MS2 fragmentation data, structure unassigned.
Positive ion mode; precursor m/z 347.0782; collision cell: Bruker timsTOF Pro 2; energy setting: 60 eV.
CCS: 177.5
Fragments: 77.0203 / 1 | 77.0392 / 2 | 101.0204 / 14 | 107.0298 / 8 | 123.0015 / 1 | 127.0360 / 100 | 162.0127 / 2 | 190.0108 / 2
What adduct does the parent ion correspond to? [M+H]+. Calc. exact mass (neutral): 346.0700. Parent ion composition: C16H13F2N4OS+. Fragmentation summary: 127.0360 C7H5F2+. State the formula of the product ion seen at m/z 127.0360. C7H5F2+. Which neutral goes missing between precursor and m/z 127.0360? C9H8N4OS. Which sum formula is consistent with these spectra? C16H12F2N4OS. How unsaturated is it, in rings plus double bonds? 12. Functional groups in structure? amide, benzene ring, thiazole, aryl fluoride. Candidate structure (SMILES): CN(Cc1ccc(F)c(F)c1)C(=O)c1csc(-c2cnccn2)n1.
